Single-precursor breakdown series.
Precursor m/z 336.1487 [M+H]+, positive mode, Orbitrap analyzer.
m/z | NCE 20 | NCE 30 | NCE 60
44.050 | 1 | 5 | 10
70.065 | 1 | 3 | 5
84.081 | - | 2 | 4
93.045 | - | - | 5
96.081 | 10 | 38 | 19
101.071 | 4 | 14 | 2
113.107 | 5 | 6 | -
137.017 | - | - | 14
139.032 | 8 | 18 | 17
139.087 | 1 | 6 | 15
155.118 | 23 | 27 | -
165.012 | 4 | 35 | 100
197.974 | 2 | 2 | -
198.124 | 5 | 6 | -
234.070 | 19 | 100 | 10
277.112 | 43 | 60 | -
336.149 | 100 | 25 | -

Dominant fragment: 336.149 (C15H22N5O2S+) at low energy, 165.012 (C7H5N2OS+) at high energy.
Key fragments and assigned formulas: 277.112 C13H17N4OS+, 234.070 C11H12N3OS+, 165.012 C7H5N2OS+, 155.118 C8H15N2O+, 139.087 C7H11N2O+, 139.032 C6H7N2S+, 137.017 C6H5N2S+, 101.071 C4H9N2O+
Write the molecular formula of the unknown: C15H21N5O2S
Putative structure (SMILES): N(C)C(=O)CN1CCC(NC(=O)c2sc3nccn3c2C)CC1
Title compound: 3-methyl-N-{1-[(methylcarbamoyl)methyl]piperidin-4-yl}imidazo[2,1-b][1,3]thiazole-2-carboxamide
